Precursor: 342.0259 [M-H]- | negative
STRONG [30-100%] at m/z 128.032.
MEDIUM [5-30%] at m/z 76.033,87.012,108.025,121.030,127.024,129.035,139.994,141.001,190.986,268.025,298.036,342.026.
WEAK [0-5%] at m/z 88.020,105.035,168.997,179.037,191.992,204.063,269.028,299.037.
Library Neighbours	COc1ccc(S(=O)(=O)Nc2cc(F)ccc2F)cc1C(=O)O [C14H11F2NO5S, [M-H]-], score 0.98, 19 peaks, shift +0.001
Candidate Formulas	C14H11F2NO5S (+1.7 ppm), C10H19ClN3O2PS2 (-3.8 ppm), C10H13ClF2N3O4P (+9.2 ppm), C10H15Cl2F4NO3 (-9.7 ppm); 105 CHNOPSFCl formulas within 10 ppm
Formula	C14H11F2NO5S
Rdbe	9
Groups	carboxylic acid; methoxy; aniline nitrogen; sulfonamide; benzene ring; aryl fluoride
Smiles	COc1ccc(S(=O)(=O)Nc2cc(F)cc(F)c2)cc1C(=O)O
Instrument	Bruker timsTOF Pro 2
Collision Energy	20/40/60 eV combined
Ccs	172.1
